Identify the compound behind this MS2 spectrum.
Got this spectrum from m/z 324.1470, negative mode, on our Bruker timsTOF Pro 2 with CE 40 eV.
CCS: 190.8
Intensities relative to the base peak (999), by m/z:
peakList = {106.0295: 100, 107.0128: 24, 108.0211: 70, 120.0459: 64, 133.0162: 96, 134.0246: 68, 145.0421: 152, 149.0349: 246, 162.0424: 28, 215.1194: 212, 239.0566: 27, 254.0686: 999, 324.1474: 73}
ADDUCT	[M-H]-
NEUTRAL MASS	325.1539
FORMULA	C17H19N5O2
RDBE	11
SMILES	O=c1nc(NCc2ccc(OC3CCCC3)cc2)[nH]c2[nH]ncc12
